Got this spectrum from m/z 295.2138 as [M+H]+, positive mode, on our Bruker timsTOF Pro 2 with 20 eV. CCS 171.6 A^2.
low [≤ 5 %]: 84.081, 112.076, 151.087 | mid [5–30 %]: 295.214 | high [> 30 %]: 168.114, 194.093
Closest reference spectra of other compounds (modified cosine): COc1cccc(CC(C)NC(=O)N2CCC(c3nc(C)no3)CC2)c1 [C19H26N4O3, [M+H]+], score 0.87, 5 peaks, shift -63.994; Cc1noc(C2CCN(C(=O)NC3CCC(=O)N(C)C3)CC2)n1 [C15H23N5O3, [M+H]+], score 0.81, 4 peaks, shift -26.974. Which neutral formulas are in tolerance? C12H27FN4O3 (-0.7 ppm), C15H26N4O2 (+3.2 ppm), C14H30O6 (+7.8 ppm), C8H23FN10O (+8.5 ppm), C10H24F2N8 (-9.1 ppm); 10 CHNOPSFCl formulas within 10 ppm. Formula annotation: C15H26N4O2. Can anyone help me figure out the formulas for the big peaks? 194.093 C9H12N3O2+, 168.114 C8H14N3O+, 151.087 C8H11N2O+, 112.076 C6H10NO+. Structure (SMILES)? CCC(CC)CNC(=O)N1CCC(c2nc(C)no2)CC1.
